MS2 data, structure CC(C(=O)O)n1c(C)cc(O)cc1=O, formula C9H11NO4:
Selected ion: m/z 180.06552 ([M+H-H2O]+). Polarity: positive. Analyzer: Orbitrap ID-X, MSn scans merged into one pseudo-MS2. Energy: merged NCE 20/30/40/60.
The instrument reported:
42.03389	253
53.03860	40
67.01780	61
68.01307	127
69.03344	281
84.04432	434
110.06000	352
126.05490	73
152.07050	869
180.06560	999
